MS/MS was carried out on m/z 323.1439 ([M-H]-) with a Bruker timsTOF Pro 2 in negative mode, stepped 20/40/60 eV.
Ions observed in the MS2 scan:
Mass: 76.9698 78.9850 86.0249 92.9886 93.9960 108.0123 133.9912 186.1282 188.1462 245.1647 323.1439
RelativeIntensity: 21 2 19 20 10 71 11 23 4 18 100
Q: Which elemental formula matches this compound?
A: C16H24N2O3S
Q: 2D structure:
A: C(=O)(CS(=O)(=O)NC)N1CCc2ccc(C(C)(C)C)cc2C1
